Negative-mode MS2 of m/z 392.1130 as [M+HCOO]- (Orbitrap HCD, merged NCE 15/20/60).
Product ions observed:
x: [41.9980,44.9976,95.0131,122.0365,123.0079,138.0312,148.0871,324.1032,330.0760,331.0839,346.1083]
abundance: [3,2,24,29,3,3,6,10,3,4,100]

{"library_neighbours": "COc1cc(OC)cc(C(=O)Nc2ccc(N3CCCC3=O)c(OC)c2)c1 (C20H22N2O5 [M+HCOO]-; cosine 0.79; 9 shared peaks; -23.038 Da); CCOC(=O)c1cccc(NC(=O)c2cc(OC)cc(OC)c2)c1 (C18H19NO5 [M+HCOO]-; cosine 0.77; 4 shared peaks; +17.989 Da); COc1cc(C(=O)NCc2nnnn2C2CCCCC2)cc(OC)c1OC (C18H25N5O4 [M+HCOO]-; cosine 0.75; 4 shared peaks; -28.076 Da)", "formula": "C21H17NO4", "fragments": "346.1083 C21H16NO4-, 331.0839 C20H13NO4-, 122.0365 C7H6O2-", "diagnostic_ions": "41.9980 = cyanate", "smiles": "COc1cc(OC)cc(C(=O)Nc2ccc3c(c2)oc2ccccc23)c1"}
